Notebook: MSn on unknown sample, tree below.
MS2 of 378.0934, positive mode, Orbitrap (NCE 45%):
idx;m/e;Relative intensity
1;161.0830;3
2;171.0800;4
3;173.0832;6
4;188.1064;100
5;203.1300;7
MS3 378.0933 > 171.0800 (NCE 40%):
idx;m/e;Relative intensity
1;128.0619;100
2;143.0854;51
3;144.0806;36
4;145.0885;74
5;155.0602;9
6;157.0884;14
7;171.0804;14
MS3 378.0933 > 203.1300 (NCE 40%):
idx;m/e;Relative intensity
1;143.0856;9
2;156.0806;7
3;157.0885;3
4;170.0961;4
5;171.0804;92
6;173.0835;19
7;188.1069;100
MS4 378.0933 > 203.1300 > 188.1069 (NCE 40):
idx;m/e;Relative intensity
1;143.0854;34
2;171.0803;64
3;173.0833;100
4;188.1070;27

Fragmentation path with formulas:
C19H21ClNO3S+ -(C7H10ClNO2S)-> C12H11O+
C19H21ClNO3S+ -(C6H4ClO2S)-> C13H17NO+ -(CH3)-> C12H14NO+
ADDUCT	[M+H]+
FORMULA	C19H20ClNO3S
SMILES	COc1cccc2c1N(S(=O)(=O)c1ccc(Cl)cc1)C(C)(C)C=C2C
